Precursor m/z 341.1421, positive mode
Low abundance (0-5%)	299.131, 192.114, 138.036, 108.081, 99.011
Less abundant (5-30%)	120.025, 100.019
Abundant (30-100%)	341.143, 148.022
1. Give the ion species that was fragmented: [M+H]+
2. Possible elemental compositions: C18H17FN4O2 (+3.7 ppm), C15H21ClF4N2 (+5.5 ppm), C13H26ClN2O4P (+8.7 ppm); 58 CHNOPSFCl formulas within 10 ppm
3. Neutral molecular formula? C18H17FN4O2
4. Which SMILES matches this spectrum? Cc1nnc(C23CCCC2CN(C(=O)c2ccc(F)c(C#N)c2)C3)o1
5. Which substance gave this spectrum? 5-[(3aR,6aR)-3a-(5-methyl-1,3,4-oxadiazol-2-yl)-octahydrocyclopenta[c]pyrrole-2-carbonyl]-2-fluorobenzonitrile
6. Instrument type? Bruker timsTOF Pro 2
7. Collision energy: 20/40/60 eV combined
8. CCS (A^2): 182.4
